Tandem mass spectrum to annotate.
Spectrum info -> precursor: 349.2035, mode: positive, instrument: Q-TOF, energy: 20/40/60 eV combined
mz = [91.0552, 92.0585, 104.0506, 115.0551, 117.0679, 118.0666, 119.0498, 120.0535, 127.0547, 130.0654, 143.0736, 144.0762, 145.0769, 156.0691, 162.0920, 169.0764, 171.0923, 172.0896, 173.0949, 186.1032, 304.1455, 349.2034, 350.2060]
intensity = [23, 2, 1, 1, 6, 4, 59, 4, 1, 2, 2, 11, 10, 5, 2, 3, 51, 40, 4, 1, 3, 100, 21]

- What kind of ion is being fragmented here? [M+H]+
- Proposed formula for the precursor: C21H25N4O+
- Main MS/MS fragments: 171.0923 C11H11N2+, 119.0498 C8H7O+, 91.0552 C7H7+
- What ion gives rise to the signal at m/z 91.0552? C7H7+
- Is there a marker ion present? 91.0552 = benzyl/tropylium
- Give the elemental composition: C21H24N4O
- Calc. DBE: 12
- Compound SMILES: CC(NCc1cccc(C(=O)N(C)C)c1)c1ccc(-n2ccnc2)cc1
